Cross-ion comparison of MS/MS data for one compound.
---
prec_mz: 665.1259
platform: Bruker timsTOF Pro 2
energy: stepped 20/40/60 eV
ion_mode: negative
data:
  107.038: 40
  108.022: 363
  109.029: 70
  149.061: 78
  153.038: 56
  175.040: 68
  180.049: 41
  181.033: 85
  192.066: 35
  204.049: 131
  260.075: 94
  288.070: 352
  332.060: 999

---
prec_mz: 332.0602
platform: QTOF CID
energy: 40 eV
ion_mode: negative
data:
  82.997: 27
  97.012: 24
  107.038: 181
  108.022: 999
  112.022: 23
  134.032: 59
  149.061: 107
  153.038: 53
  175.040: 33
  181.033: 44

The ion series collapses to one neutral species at 333.0666 from 665.1259 as [2M-H]-, 333.0675 from 332.0602 as [M-H]-.
{"formula": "C16H15NO5S", "fragments": "from the [M-H]- precursor, 181.033 C9H9O2S-; 175.040 C10H7O3-; 149.061 C9H9O2-; 108.022 C6H4O2-", "smiles": "c12ccccc1OC(C(=O)NCc1ccc(C(=O)O)s1)C(C)O2"}
